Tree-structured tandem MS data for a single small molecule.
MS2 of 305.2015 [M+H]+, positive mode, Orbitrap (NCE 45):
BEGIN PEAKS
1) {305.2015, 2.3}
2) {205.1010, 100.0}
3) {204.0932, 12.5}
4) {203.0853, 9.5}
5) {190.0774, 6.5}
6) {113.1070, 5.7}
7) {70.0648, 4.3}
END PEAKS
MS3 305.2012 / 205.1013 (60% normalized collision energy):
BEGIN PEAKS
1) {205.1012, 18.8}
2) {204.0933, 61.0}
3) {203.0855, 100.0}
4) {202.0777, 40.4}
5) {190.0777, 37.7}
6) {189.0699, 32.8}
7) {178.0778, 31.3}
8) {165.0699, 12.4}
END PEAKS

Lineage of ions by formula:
C21H25N2+, minus C5H12N2 gives C16H13+
formula: C21H24N2
smiles: CN1CCN(CC2c3ccccc3C=Cc3ccccc32)CC1
